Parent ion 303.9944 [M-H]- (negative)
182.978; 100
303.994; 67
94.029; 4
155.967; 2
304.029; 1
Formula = C13H8ClN3O2S
Fragments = 94.029 C5H4NO-
Groups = amide; benzene ring; pyridine; thiazole; aryl chloride
Smiles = O=C(Nc1nc2c(Cl)cccc2s1)c1ccc[nH]c1=O
Instrument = Orbitrap ID-X
Collision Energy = NCE 20/45/60 merged
